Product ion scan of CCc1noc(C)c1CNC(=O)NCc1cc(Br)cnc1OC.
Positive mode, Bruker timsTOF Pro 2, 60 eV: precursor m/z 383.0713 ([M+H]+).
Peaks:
30-100%	169.961 [C6H5BrN+]
5-30%	199.971 [C7H7BrNO+], 187.971 [C6H7BrNO+], 171.977 [C6H7BrN+], 142.950, 112.076 [C6H10NO+], 91.043 [C6H5N+], 90.035 [C6H4N+]
CCS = 173.3
